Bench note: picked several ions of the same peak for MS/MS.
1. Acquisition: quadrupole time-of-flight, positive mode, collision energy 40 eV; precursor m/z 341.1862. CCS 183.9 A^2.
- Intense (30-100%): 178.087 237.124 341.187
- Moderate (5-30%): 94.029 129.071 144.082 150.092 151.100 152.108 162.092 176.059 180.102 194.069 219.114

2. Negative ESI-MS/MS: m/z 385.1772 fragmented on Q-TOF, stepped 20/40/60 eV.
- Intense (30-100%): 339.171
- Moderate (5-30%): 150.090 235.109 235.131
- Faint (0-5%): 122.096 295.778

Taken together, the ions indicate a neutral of 340.1789 from 341.1862 as [M+H]+; 340.1790 from 385.1772 as [M+HCOO]-.
{"formula": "C20H24N2O3", "fragments": "from the [M+H]+ precursor, 237.124 C12H17N2O3+, 178.087 C10H12NO2+, 152.108 C9H14NO+, 151.100 C9H13NO+, 94.029 C5H4NO+", "smiles": "CC(C)Cc1cc(C(=O)N2CC(O)CC2c2ccccc2)cc(O)n1"}
